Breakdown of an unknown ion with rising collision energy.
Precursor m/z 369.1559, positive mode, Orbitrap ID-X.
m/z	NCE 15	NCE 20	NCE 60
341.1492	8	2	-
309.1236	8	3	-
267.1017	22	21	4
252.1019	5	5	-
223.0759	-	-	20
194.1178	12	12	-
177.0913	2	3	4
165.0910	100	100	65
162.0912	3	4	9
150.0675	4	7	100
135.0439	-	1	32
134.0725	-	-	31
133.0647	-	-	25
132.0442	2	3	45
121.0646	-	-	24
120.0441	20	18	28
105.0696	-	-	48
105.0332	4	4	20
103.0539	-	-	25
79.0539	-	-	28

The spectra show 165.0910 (C10H13O2+) as the strongest signal at low energy, with 150.0675 (C9H10O2+) taking its place at high energy.
1. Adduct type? [M+H]+
2. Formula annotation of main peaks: 194.1178 C11H16NO2+; 165.0910 C10H13O2+; 150.0675 C9H10O2+; 135.0439 C8H7O2+; 134.0725 C9H10O+; 133.0647 C9H9O+; 121.0646 C8H9O+; 105.0696 C8H9+
3. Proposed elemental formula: C19H20N4O4
4. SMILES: COc1ccc(CCNC(=O)Cn2nnc3ccccc3c2=O)cc1OC
